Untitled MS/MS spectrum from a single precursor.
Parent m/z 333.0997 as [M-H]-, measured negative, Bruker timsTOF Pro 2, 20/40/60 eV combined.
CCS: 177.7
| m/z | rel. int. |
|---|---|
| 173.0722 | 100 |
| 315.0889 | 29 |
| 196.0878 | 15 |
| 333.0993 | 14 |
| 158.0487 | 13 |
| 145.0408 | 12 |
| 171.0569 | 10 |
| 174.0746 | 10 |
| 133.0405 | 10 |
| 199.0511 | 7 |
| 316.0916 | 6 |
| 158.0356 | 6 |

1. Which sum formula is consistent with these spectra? C18H14N4O3
2. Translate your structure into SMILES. C#CCNC(=O)c1ccccc1NC(=O)c1cc(-c2ccco2)[nH]n1
